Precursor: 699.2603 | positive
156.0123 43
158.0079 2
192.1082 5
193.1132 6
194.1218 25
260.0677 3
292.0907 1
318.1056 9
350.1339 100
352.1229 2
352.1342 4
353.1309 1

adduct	[2M+H]+
neutral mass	349.1260
formula	C17H20FN3O2S
fragments	193.1132 C11H14FN2+
rdbe	9
groups	amide, methoxy, aniline nitrogen, benzene ring, thiazole, aryl fluoride
smiles	C(CC)N1CCN(C(=O)c2csc(COC)n2)c2cc(F)ccc21
instrument	Bruker timsTOF Pro 2
collision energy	stepped 20/40/60 eV
